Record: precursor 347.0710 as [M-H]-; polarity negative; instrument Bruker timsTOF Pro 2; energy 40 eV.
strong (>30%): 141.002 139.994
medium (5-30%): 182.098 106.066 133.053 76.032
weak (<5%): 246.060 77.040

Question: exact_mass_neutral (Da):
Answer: 348.0780
Question: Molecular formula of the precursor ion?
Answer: C16H15N2O5S-
Question: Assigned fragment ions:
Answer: 141.002 C6H5O2S-; 139.994 C6H4O2S-; 133.053 C8H7NO-; 106.066 C7H8N-; 76.032 C6H4-
Question: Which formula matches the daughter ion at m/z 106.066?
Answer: C7H8N-
Question: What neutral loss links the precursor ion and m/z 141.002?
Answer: C10H10N2O3
Question: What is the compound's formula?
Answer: C16H16N2O5S
Question: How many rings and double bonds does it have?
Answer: 10
Question: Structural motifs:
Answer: carboxylic acid, amide, aniline nitrogen, sulfonamide, benzene ring
Question: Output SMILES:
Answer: CNC(=O)c1ccc(S(=O)(=O)Nc2cccc(CC(=O)O)c2)cc1
